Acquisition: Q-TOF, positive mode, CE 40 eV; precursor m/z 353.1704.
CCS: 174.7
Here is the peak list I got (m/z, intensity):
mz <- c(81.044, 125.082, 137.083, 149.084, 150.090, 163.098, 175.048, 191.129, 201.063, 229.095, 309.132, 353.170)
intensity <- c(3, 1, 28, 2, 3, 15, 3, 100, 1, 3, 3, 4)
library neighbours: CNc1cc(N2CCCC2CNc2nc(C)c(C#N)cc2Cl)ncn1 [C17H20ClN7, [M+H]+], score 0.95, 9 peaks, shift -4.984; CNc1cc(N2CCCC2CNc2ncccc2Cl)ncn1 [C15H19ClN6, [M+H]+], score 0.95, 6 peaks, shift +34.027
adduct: [M+H]+
neutral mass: 352.1623
candidate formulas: C16H19F3N6 (+2.3 ppm), C16H27F2O4P (+4.6 ppm), C13H25F5N2OS (+6.7 ppm), C15H21FN6O3 (-7.9 ppm); 58 CHNOPSFCl formulas within 10 ppm
formula: C16H19F3N6
fragments: 191.129 C10H15N4+; 163.098 C8H11N4+; 137.083 C6H9N4+; 81.044 C4H5N2+
groups: pyridine; pyrrolidine; pyrimidine; trifluoromethyl
smiles: CNc1cc(N2CCCC2CNc2cccc(C(F)(F)F)n2)ncn1
